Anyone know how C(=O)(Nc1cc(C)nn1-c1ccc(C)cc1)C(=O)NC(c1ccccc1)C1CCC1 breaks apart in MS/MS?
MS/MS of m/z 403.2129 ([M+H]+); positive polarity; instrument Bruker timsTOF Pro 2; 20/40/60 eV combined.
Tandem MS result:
30-100%: 214.098 [C12H12N3O+] 403.213 [C24H27N4O2+] | 5-30%: 91.054 [C7H7+] 145.076 [C9H9N2+] 147.092 [C9H11N2+] 173.071 [C10H9N2O+] | 0-5%: 130.063 131.071 146.060 [C9H8NO+] 158.048 [C9H6N2O+] 171.092 [C11H11N2+] 174.068 199.074 [C13H11O2+]
